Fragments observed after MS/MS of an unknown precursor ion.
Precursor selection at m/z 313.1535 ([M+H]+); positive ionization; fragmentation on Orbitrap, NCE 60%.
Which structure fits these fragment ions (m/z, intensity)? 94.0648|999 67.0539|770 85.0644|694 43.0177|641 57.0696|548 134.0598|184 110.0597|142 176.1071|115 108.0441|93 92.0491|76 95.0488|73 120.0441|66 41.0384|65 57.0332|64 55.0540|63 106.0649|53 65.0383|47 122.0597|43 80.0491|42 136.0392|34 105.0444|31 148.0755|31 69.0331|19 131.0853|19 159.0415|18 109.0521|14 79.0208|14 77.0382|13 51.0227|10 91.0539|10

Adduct [M+H]+ -> M = 313.1535 - 1.0073 = 312.1462 Da
Formula: C18H20N2O3, -3.7 ppm, RDBE 10 (one of 19 candidates at 5 ppm).
Top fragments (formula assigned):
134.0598 C8H8NO+, loss of C10H13NO2
110.0597 C6H8NO+, loss of C12H13NO2
94.0648 C6H8N+, loss of C12H13NO3
85.0644 C5H9O+, loss of C13H12N2O2
67.0539 C5H7+, loss of C13H14N2O3
57.0696 C4H9+, loss of C14H12N2O3; butyl cation
43.0177 C2H3O+, loss of C16H18N2O2
Product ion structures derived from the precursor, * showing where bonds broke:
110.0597 *Nc1ccccc1O*
94.0648 *Nc1ccccc1
85.0644 *CC1CCCO1
Record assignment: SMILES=c1cccc(NC(=O)Nc2ccccc2)c1OCC1CCCO1; formula=C18H20N2O3
